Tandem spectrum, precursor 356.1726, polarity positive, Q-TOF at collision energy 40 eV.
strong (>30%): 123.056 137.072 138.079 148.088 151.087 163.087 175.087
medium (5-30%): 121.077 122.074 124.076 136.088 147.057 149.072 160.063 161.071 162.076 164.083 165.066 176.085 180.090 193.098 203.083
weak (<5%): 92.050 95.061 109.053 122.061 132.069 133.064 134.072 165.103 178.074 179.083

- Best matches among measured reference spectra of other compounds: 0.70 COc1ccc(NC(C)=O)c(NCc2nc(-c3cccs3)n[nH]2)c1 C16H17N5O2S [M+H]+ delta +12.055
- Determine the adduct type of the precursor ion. [M+H]+
- What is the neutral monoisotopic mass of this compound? 355.1644
- Formula: C18H21N5O3
- Candidate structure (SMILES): COc1ccc(NC(C)=O)c(NCc2cc(-c3cnn(C)c3C)no2)c1
